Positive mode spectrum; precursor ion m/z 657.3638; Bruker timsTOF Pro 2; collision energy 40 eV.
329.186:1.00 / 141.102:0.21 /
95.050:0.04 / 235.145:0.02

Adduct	[2M+H]+
Formula	C19H24N2O3
Smiles	CNCC1CCN(C(=O)c2cc(COc3ccccc3)c(C)o2)C1
